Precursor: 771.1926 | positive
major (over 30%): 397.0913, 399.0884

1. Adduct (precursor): [2M+Na]+
2. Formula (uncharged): C17H18ClF3N2O2
3. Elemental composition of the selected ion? C34H36Cl2F6N4NaO4+
4. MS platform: Bruker timsTOF Pro 2
5. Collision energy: 40 eV
6. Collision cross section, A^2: 271.0
